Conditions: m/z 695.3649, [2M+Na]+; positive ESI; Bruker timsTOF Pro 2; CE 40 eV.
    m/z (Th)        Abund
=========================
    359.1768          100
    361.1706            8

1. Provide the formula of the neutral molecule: C18H28N2O2S
